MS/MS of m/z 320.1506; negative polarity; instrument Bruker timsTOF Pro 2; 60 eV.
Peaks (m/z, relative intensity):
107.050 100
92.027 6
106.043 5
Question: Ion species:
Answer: [M-H]-
Question: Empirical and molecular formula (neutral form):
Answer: C17H23NO5
Question: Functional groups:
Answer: carboxylic acid; amide; benzene ring; morpholine
Question: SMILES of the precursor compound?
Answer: C(CCOc1cccc(C)c1)C(=O)N1CCOC(CC(=O)O)C1
